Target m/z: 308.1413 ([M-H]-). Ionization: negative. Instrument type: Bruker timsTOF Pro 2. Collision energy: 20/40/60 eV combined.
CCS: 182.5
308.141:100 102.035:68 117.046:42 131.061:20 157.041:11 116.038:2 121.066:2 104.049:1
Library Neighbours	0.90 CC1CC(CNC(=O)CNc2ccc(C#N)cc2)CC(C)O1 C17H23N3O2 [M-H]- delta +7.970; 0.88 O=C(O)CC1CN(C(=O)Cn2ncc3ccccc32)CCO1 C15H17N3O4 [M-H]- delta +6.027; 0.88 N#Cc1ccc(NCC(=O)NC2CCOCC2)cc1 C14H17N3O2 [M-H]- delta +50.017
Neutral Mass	309.1477
Candidate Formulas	C18H19N3O2 (+2.7 ppm), C8H20FN9OS (-3.2 ppm), C15H23ClF3N (+4.7 ppm); 26 CHNOPSFCl formulas within 10 ppm
Formula	C18H19N3O2
Smiles	COCc1cccc(CNC(=O)CNc2ccc(C#N)cc2)c1
